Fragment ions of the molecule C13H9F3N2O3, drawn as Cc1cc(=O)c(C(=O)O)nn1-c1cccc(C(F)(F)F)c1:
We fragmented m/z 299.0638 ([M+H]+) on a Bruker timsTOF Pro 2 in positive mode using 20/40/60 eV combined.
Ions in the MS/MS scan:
# intermediate (5-30%)
205.057 [C11H7F2N2+], 156.068 [C10H8N2+], 145.027 [C7H4F3+]
# dominant (>30%)
253.059 [C12H8F3N2O+], 281.054 [C13H8F3N2O2+], 299.065 [C13H10F3N2O3+], 155.061 [C10H7N2+]
CCS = 161.2
